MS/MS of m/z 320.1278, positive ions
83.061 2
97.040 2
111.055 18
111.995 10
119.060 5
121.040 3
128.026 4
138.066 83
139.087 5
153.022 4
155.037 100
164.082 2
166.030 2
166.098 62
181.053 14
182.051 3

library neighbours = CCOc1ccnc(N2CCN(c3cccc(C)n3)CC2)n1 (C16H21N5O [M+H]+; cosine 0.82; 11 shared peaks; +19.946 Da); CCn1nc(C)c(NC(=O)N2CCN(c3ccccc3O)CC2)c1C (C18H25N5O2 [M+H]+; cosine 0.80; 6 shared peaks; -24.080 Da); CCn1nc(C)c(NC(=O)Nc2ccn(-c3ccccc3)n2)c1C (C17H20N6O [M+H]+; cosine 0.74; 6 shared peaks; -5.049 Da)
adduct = [M+H]+
neutral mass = 319.1200
formula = C15H18ClN5O
precursor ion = C15H19ClN5O+
smiles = C(C)n1ccnc(N2CCN(c3ccc(Cl)cn3)CC2)c1=O
instrument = Bruker timsTOF Pro 2
collision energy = 40 eV
ccs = 167.8
